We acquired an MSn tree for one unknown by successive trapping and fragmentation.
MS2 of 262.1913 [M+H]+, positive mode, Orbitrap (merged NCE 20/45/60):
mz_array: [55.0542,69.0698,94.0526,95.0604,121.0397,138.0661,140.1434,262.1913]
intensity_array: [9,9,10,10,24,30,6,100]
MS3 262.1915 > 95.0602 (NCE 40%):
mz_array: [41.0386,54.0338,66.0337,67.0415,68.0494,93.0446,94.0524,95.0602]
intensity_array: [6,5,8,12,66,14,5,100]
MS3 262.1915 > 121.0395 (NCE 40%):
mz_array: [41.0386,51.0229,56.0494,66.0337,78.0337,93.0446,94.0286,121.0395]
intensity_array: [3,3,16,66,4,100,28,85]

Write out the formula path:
C15H24N3O+ -(C10H17NO)-> C5H7N2+
C15H24N3O+ -(C9H19N)-> C6H5N2O+
FORMULA: C15H23N3O
SMILES: CCC(NC(=O)Cc1cncnc1)C1CCCCC1
